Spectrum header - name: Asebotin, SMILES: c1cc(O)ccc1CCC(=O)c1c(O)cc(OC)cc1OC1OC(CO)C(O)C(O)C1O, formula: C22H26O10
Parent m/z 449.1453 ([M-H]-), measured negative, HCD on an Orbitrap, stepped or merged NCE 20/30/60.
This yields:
81.034 4 C5H5O-
122.037 3 C7H6O2-
124.016 2 C6H4O3-
125.024 8 C6H5O3-
151.003 4
152.011 11
166.027 8 C8H6O4-
203.071 3 C12H11O3-
243.102 11 C15H15O3-
254.057 4 C15H10O4-
269.080 3 C16H13O4-
287.091 100 C16H15O5-
